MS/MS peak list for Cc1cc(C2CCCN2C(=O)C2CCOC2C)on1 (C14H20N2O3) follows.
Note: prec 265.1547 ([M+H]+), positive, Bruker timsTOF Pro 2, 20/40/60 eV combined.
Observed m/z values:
Ion m/z,rel_int,annotation
67.0545,70,C5H7+
69.0338,99,C4H5O+
70.0653,210,C4H8N+
79.0543,48,C6H7+
82.0289,312,C4H4NO+
84.0443,43,C4H6NO+
93.0573,54,C6H7N+
94.0648,47,C6H8N+
95.0493,46,C6H7O+
108.0810,97,C7H10N+
113.0599,49,C6H9O2+
136.0759,137,C8H10NO+
153.1027,1000,C8H13N2O+
179.0820,356,C9H11N2O2+
247.1446,52,C14H19N2O2+
265.1548,383,C14H21N2O3+
CCS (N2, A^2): 158.5
